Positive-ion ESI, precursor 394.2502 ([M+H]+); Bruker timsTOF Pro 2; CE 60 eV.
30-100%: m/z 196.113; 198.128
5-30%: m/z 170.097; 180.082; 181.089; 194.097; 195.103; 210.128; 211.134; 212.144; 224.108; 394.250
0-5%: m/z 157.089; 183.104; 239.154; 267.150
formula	C24H31N3O2
rdbe	11
name	7-methyl-9-{4-[(oxolan-3-yl)methyl]piperazine-1-carbonyl}-1,2,3,4-tetrahydroacridine
smiles	Cc1ccc2nc3c(c(C(=O)N4CCN(CC5CCOC5)CC4)c2c1)CCCC3
